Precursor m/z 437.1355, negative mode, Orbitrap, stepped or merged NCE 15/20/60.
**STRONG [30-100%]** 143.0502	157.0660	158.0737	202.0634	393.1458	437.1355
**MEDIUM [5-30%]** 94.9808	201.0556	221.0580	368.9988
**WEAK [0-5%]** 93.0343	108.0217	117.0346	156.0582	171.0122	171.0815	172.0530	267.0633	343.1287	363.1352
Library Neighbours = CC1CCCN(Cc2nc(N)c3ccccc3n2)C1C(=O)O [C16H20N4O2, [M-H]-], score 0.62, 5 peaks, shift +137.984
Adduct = [M-H]-
Formula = C26H21F3O3
Neutral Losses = CO2 (carbon dioxide) to 393.1458
Class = Biphenyls and derivatives
Smiles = CC#CC(CC(=O)O)c1ccc(OCc2cccc(-c3ccc(C(F)(F)F)cc3)c2)cc1
